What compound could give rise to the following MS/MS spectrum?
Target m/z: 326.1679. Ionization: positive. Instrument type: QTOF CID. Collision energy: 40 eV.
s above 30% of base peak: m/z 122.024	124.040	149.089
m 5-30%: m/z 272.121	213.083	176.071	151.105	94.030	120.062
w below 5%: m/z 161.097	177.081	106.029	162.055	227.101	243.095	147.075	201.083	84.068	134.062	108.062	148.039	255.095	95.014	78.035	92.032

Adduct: [M+H]+
Formula: C16H21F2N3O2
Smiles: O=C(c1ccc(OCC2CC2)nc1)N1CCN(CC(F)F)CC1
